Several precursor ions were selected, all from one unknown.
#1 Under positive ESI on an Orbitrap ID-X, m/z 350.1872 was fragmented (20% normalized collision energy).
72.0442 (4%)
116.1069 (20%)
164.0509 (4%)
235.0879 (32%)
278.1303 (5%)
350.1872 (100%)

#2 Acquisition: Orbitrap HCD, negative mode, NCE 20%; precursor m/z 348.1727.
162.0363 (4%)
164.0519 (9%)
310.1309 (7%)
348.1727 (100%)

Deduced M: 349.1799 from 350.1872 as [M+H]+, 349.1800 from 348.1727 as [M-H]-.
{"formula": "C18H24FN3O3", "fragments": "from the [M-H]- precursor, 164.0519 C9H7FNO-; 162.0363 C9H5FNO-", "smiles": "CC1(C)CN(CCNC(=O)C2CC(=O)Nc3cc(F)ccc32)CCO1"}
